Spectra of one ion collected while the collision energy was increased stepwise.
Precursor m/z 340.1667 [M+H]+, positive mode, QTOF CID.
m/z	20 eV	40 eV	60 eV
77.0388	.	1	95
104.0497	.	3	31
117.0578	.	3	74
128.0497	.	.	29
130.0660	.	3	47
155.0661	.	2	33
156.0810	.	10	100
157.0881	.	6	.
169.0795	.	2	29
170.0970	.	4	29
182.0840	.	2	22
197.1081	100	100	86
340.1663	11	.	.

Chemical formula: C19H21N3O3. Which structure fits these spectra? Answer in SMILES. O=C1CCC(C(=O)OCc2nn(-c3ccccc3)c3c2CCC3)CN1.
